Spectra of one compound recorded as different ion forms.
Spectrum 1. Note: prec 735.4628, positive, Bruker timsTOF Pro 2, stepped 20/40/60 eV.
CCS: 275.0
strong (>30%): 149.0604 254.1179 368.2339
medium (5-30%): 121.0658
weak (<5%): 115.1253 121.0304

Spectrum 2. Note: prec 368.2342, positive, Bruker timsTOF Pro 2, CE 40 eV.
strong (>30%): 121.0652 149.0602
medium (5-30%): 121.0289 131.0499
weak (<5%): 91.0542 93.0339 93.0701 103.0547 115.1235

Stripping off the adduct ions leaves 367.2278 from 735.4628 as [2M+H]+, 367.2269 from 368.2342 as [M+H]+.
Q: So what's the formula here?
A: C22H29N3O2
Q: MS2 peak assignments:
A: from the [2M+H]+ precursor, 368.2339 C22H30N3O2+, 254.1179 C16H16NO2+, 149.0604 C9H9O2+, 121.0658 C8H9O+
Q: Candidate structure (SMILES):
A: CCOc1ccccc1C(=O)Nc1ccc(CN2CCN(CC)CC2)cc1
